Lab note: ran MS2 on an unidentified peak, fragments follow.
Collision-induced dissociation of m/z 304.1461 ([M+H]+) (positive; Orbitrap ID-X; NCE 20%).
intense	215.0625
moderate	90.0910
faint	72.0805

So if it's [M+H]+, the molecule itself is 304.1461 - 1.0073 = 303.1388 Da.
Elemental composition C18H22ClNO (-0.6 ppm, RDBE 8), picked from 14 formulas within 5 ppm.
Proposed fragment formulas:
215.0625 C14H12Cl+, loss of C4H11NO
90.0910 C4H12NO+, loss of C14H11Cl
72.0805 C4H10N+, loss of C14H13ClO
Cleaved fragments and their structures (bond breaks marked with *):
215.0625 *C(C)(c1ccccc1)c1ccc(Cl)cc1
90.0910 *OCCN(C)C
72.0805 *CCN(C)C
Solution: Chlorphenoxamine (C18H22ClNO), SMILES CN(C)CCOC(C)(c1ccccc1)c1ccc(Cl)cc1.
Compound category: Benzenoids > Benzene and substituted derivatives > Diphenylmethanes
